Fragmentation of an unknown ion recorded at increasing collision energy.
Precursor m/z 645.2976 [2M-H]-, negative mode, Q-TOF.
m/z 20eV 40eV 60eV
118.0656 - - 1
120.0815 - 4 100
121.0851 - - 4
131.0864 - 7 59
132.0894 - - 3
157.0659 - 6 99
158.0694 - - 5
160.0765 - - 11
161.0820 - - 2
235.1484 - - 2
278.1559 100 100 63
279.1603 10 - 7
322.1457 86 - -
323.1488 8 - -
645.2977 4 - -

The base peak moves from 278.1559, C19H20NO-, at the lowest energy to 120.0815, C8H10N-, at the highest.
Q: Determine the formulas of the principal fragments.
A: 322.1457 C20H20NO3-; 278.1559 C19H20NO-; 160.0765 C10H10NO-; 157.0659 C11H9O-; 131.0864 C10H11-; 120.0815 C8H10N-
Q: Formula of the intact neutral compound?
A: C20H21NO3
Q: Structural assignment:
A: CC(C(=O)O)c1cccc(NC(=O)Cc2ccc3c(c2)CCC3)c1
